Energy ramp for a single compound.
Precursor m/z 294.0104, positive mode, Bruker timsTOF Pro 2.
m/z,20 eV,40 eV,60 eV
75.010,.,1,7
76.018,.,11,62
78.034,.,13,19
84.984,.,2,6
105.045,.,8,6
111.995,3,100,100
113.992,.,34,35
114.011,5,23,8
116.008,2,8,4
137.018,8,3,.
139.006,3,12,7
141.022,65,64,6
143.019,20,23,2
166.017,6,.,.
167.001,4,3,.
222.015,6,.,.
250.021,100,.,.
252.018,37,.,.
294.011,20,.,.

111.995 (C5H3ClN+) becomes the base peak at high energy, while 250.021 (C11H9ClN3S+) holds that role at low energy.
Q: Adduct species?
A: [M+H]+
Q: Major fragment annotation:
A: 250.021 C11H9ClN3S+; 114.011 C5H5ClN+; 111.995 C5H3ClN+; 78.034 C5H4N+; 76.018 C5H2N+
Q: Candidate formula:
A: C12H8ClN3O2S
Q: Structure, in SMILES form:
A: c1(=O)oc(-c2cccs2)nn1Cc1ccc(Cl)cn1
